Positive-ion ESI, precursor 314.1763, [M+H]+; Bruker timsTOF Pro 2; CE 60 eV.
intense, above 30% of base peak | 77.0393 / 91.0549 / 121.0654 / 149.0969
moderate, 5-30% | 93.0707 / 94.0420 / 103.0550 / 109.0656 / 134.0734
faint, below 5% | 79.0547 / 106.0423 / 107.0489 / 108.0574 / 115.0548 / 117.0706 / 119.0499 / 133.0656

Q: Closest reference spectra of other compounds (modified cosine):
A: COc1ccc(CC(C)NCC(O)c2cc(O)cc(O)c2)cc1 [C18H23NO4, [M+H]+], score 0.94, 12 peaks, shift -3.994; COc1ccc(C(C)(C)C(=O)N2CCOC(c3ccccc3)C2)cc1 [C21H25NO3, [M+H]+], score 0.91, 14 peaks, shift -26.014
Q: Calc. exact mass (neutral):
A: 313.1678
Q: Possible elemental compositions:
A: C10H28N5O2PS (-3.5 ppm), C19H23NO3 (+3.9 ppm), C11H27N3O5S (+6.0 ppm), C13H24N5O2P (+7.2 ppm); 25 CHNOPSFCl formulas within 10 ppm
Q: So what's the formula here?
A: C19H23NO3
Q: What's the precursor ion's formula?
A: C19H24NO3+
Q: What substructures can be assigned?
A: amide; methoxy; benzene ring; furan
Q: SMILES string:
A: c1cc(OC)ccc1C(C)(C)C(=O)N1CCCc2occc2C1
